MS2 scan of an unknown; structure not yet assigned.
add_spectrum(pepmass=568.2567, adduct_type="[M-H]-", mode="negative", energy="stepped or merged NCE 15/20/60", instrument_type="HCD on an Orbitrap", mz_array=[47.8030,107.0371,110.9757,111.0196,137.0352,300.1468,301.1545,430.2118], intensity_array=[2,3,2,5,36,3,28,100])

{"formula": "C32H35N5O5", "groups": "amide, methoxy, nitro, urea, benzene ring, indole", "smiles": "COc1ccc(C2(CNC(=O)C(Cc3c[nH]c4ccccc34)NC(=O)Nc3ccc([N+](=O)[O-])cc3)CCCCC2)cc1", "name": "ML-18"}
